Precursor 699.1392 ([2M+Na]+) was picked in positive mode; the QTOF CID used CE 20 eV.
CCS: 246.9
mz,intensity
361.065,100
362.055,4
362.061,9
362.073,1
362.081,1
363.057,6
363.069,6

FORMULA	C15H18N2O3S2
